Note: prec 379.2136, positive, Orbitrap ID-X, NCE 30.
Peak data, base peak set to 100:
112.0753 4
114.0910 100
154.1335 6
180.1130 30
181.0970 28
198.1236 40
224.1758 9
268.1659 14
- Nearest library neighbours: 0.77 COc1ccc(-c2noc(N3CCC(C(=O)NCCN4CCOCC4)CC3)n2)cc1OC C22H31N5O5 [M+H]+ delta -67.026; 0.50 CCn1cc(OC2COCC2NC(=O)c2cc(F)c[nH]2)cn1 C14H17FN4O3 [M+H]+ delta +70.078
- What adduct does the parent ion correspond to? [M+H]+
- Formulas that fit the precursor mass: C19H35FO2S2 (+0.2 ppm), C19H27FN4O3 (-1.0 ppm), C14H27F5N4O2 (+2.4 ppm); 26 CHNOPSFCl formulas within 5 ppm
- State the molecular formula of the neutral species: C19H27FN4O3
- Looking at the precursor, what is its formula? C19H28FN4O3+
- Which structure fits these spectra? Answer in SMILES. CC(C)C(=O)NCCNC(=O)C1CCCN(C(=O)Nc2ccccc2F)C1
